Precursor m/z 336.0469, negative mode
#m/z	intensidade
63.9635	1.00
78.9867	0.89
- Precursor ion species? [M-H]-
- Which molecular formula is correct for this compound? C16H16ClNO3S
- Annotation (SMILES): c1(C)cc(C(=O)Nc2ccccc2CS(C)(=O)=O)ccc1Cl
- Title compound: 4-chloro-N-[2-(methanesulfonylmethyl)phenyl]-3-methylbenzamide
- Instrument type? Bruker timsTOF Pro 2
- CE: 60 eV
- Collision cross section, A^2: 176.5
